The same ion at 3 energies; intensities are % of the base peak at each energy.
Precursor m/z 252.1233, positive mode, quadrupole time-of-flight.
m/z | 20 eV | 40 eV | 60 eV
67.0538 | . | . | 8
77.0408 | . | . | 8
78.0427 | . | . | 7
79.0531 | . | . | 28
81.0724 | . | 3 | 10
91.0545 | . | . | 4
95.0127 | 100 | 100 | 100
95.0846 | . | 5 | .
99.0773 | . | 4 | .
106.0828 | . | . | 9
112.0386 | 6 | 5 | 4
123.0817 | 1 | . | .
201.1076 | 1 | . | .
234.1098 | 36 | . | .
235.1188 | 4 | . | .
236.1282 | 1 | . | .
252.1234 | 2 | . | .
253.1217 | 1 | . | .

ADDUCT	[M+H]+
FORMULA	C13H17NO4
SMILES	O=C(O)CC1CCCCC1NC(=O)c1ccco1
